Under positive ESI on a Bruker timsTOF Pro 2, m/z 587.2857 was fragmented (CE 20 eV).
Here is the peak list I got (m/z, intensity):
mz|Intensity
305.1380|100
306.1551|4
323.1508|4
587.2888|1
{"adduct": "[2M+Na]+", "formula": "C16H18N4O"}
